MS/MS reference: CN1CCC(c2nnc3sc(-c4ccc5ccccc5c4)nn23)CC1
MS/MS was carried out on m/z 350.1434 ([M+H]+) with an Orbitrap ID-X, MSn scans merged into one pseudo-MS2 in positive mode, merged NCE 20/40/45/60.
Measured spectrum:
{350.143, 1.000}[C19H20N5S+] {167.060, 0.090} {125.107, 0.071} {123.091, 0.090} {115.054, 0.208} {96.081, 0.456}[C6H10N+] {81.057, 0.068}[C5H7N+] {42.034, 0.092}[C2H4N+]
